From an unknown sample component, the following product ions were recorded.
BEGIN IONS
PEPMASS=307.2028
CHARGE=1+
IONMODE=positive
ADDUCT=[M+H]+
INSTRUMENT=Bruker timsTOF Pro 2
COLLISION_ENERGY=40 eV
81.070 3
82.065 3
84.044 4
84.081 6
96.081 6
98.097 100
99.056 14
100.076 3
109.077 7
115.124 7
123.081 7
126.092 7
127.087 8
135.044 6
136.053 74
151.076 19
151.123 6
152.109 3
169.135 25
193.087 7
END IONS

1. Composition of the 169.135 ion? C9H17N2O+
2. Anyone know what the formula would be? C17H26N2O3
3. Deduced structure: COc1cc(C)ccc1OCCC(=O)N1CCC(N)CC1C
